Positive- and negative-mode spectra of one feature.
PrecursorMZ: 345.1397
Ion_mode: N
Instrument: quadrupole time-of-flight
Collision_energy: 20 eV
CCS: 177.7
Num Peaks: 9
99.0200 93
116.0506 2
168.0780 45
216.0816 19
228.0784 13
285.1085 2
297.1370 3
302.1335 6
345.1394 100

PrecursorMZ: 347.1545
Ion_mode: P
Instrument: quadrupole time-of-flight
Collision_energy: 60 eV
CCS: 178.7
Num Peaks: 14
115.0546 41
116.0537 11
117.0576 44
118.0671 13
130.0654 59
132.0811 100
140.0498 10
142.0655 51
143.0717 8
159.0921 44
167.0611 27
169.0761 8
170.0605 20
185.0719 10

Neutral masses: 346.1470 from 345.1397 as [M-H]-, 346.1472 from 347.1545 as [M+H]+.
{"formula": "C17H22N4O2S", "fragments": "from the [M-H]- precursor, 302.1335 C16H20N3OS-, 297.1370 C16H17N4O2-, 228.0784 C12H10N3O2-, 168.0780 C7H10N3O2-, 99.0200 C3H3N2O2-", "smiles": "CSC1CCN(C(=O)C(Cc2c[nH]c3ccccc23)NC(N)=O)C1"}
